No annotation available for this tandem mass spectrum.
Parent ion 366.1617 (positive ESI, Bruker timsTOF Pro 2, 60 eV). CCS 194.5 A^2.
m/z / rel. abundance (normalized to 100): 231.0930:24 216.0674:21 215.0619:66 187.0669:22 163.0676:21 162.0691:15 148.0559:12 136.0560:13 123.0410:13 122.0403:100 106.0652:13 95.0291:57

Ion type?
[M+H]+
What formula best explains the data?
C21H20FN3O2
Which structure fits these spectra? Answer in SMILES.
CC(C)c1c(C(=O)Nc2ccc3c(c2)COC3)cnn1-c1ccc(F)cc1
